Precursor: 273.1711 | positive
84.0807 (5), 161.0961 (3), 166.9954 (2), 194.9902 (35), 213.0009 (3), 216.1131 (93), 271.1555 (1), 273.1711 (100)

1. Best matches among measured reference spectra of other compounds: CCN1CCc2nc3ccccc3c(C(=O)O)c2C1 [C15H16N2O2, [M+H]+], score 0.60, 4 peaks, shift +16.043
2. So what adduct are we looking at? [M+H]+
3. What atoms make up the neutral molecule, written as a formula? C15H20N4O
4. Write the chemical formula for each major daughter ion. 216.1131 C12H14N3O+, 84.0807 C5H10N+
5. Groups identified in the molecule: methoxy, tertiary amine, benzene ring, piperazine
6. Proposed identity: 6-methoxy-3-methyl-2-(4-methylpiperazin-1-yl)quinoxaline
7. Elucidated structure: COc1ccc2nc(N3CCN(C)CC3)c(C)nc2c1
8. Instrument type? Orbitrap ID-X
9. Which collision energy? 20% (normalized)
